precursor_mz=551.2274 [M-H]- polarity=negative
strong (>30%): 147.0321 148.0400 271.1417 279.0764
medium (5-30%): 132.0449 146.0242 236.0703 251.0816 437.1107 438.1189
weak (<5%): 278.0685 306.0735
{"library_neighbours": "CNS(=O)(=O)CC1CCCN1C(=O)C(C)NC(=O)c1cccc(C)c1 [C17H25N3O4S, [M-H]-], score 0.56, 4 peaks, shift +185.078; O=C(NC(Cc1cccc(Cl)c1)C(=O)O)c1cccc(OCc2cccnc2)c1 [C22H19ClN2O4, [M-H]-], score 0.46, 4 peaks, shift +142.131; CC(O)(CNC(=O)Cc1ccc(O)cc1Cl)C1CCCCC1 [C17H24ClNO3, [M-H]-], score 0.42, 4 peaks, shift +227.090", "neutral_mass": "552.2348", "candidate_formulas": "C30H31F3N4O3 (-0.3 ppm), C20H32F4N10O2S (-3.6 ppm), C22H30F2N10O5 (-4.0 ppm), C30H34F2N4O2S (-4.3 ppm); 226 CHNOPSFCl formulas within 5 ppm", "formula": "C30H31F3N4O3", "smiles": "c1(C)ccc(NC(=O)c2ccc(CN3CCN(CC)CC3)c(C(F)(F)F)c2)cc1Oc1ccc2c(c1)CC(=O)N2", "name": "DDR1-IN-1", "instrument": "Orbitrap ID-X", "collision_energy": "NCE 60"}
